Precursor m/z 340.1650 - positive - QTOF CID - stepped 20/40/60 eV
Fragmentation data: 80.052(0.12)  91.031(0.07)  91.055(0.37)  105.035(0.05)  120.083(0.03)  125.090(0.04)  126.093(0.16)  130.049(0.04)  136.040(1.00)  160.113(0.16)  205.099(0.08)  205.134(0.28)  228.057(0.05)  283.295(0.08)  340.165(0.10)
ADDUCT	[M+H]+
FORMULA	C19H21N3O3
GROUPS	amide; lactam; phenol; benzene ring; pyridine
SMILES	Cc1ccnc(O)c1C(=O)NC1CCCN(Cc2ccccc2)C1=O
